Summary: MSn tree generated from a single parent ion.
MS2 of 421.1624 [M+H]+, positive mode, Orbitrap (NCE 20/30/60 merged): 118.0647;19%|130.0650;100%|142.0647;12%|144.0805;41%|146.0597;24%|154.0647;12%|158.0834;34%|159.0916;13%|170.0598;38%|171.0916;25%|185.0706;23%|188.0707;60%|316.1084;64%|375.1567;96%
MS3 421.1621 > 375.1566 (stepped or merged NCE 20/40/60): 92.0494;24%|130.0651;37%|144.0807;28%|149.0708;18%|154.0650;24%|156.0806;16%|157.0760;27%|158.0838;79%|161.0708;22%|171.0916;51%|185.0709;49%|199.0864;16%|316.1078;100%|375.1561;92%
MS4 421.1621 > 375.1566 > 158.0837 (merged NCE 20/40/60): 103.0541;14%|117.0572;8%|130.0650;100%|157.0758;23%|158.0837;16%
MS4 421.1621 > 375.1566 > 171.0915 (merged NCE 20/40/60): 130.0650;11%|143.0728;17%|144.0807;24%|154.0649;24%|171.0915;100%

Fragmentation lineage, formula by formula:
C21H21N6O4+ -(CH2O2)-> C20H19N6O2+ -(C10H9N4O2)-> C10H10N2+
C21H21N6O4+ -(CH2O2)-> C20H19N6O2+ -(C9H8N4O2)-> C11H11N2+
Formula	C21H20N6O4
Smiles	Cn1nnc(-c2ccc(OCC(=O)NC(Cc3c[nH]c4ccccc34)C(=O)O)cc2)n1
